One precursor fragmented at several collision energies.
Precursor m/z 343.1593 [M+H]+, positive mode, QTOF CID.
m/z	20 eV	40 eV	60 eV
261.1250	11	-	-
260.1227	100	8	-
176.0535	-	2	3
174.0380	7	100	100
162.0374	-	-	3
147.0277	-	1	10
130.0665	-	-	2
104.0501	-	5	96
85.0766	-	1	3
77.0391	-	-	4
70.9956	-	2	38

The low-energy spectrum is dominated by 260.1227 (C14H18N3S+), the high-energy spectrum by 174.0380 (C10H8NS+).
- Fragment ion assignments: 260.1227 C14H18N3S+, 174.0380 C10H8NS+
- What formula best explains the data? C18H22N4OS
- Resolved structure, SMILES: O=C(NC1CC1)N1CCN(Cc2csc(-c3ccccc3)n2)CC1
